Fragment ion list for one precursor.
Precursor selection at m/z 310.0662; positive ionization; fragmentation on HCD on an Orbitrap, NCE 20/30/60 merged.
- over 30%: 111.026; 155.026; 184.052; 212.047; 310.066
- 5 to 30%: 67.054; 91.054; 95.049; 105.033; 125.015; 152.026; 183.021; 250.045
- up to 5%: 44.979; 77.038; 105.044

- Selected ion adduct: [M+H]+
- Best-fit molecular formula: C15H16ClNO2S
- What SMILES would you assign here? c1(C(NCCc2cccs2)C(=O)OC)ccccc1Cl
